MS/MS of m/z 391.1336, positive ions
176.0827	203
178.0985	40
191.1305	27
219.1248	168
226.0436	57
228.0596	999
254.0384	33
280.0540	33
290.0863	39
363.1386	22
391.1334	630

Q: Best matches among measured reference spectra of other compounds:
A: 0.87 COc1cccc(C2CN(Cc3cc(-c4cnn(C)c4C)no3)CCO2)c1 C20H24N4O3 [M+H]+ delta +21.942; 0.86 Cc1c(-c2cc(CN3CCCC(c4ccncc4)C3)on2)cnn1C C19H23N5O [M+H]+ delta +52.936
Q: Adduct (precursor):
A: [M+H]+
Q: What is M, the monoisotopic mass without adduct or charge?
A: 390.1259
Q: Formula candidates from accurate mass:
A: C19H20ClFN4O2 (+1.1 ppm), C25H20F2S (+2.4 ppm), C14H21Cl2FN8 (+3.3 ppm); 151 CHNOPSFCl formulas within 10 ppm
Q: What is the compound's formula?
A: C19H20ClFN4O2
Q: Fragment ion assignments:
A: 280.0540 C14H12ClFNO2+, 228.0596 C11H12ClFNO+, 226.0436 C11H10ClFNO+
Q: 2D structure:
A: Cc1c(-c2cc(CN3CCOC(c4ccc(F)c(Cl)c4)C3)on2)cnn1C
Q: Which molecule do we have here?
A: 2-(3-chloro-4-fluorophenyl)-4-{[3-(1,5-dimethyl-1H-pyrazol-4-yl)-1,2-oxazol-5-yl]methyl}morpholine
Q: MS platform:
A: Bruker timsTOF Pro 2
Q: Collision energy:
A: 20 eV
Q: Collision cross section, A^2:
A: 202.6
